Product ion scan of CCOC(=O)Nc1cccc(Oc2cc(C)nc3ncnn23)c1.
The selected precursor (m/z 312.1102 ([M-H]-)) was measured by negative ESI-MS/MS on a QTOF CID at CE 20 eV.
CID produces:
| m/z | rel. int. |
|---|---|
| 149.0470 | 157 |
| 200.0598 | 38 |
| 266.0678 | 999 |
Collision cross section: 186.9
